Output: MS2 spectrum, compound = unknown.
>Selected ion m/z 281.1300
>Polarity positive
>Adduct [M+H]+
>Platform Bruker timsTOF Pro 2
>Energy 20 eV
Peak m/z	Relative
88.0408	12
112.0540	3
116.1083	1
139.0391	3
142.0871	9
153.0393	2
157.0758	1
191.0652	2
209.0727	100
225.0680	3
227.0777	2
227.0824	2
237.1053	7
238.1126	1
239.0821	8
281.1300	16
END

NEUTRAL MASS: 280.1223
PRECURSOR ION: C14H18FN2O3+
FRAGMENTS: 237.1053 C12H14FN2O2+; 225.0680 C10H10FN2O3+; 209.0727 C10H10FN2O2+; 142.0871 C7H12NO2+; 88.0408 C3H6NO2+
FORMULA: C14H17FN2O3
RDBE: 7
GROUPS: amide, benzene ring, aryl fluoride
SMILES: CC1CCOCCN1C(=O)C(=O)Nc1cccc(F)c1
